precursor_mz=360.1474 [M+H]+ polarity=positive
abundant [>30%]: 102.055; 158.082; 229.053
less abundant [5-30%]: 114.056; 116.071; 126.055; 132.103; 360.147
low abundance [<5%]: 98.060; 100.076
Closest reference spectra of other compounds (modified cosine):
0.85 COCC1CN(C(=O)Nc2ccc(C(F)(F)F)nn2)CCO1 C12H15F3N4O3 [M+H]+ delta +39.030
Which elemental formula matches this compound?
C17H18FN5O3
Interpreted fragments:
229.053 C11H6FN4O+, 158.082 C7H12NO3+, 102.055 C4H8NO2+
Which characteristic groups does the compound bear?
methoxy; nitrile; urea; benzene ring; morpholine; pyrazole; aryl fluoride
What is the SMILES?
COCC1CN(C(=O)Nc2ccn(-c3cccc(F)c3C#N)n2)CCO1
Which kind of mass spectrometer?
Bruker timsTOF Pro 2
Which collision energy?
20 eV
CCS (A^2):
182.1
